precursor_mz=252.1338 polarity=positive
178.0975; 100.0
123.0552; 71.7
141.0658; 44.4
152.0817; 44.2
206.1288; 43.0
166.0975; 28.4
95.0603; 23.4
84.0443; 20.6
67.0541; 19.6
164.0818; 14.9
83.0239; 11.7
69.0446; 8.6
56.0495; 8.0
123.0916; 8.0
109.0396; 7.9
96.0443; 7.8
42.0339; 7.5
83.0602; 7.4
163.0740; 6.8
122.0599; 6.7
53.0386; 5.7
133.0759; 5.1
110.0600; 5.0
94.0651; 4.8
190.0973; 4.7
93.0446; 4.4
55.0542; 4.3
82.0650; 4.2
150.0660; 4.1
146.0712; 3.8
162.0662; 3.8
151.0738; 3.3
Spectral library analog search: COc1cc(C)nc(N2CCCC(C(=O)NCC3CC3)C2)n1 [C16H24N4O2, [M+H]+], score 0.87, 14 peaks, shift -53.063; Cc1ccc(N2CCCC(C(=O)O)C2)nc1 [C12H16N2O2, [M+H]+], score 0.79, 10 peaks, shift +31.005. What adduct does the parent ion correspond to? [M+H]+. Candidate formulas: C10H19F2N3S (-1.0 ppm), C7H18ClN7O (+1.5 ppm), C12H17N3O3 (-1.9 ppm). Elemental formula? C12H17N3O3. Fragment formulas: 206.1288 C11H16N3O+; 178.0975 C9H12N3O+; 166.0975 C8H12N3O+; 152.0817 C7H10N3O+; 123.0552 C6H7N2O+. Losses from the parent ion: CH2O2 (formic acid (or H2O + CO)) to 206.1288. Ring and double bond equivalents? 6. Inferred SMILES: COc1cc(C)nc(N2CCCC(C(=O)O)C2)n1. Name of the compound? 1-(4-methoxy-6-methylpyrimidin-2-yl)piperidine-3-carboxylic acid. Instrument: Orbitrap ID-X. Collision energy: NCE 60.
